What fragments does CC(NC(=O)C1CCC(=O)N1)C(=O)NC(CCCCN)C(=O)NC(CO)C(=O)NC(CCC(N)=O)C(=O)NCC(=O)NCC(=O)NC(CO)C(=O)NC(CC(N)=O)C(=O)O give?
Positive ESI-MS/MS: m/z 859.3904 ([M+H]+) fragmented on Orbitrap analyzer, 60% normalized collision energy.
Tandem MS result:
84.0804|100[C5H10N+] 129.1018|44[C6H13N2O+] 84.0440|9[C4H6NO+] 60.0441|9[C2H6NO+] 180.1129|8[C9H14N3O+] 155.0811|7[C7H11N2O2+] 151.0860|5[C8H11N2O+] 56.0492|5[C3H6N+] 169.0608|5[C7H9N2O3+] 171.1121|4[C8H15N2O2+] 133.0606|4[C4H9N2O3+] 139.0862|4[C7H11N2O+] 105.0655|4[C3H9N2O2+] 153.1015|4[C8H13N2O+] 195.1125|3[C10H15N2O2+] 141.1020|3[C7H13N2O+] 87.0547|3[C3H7N2O+] 126.0911|3[C7H12NO+] 113.1067|2[C6H13N2+]
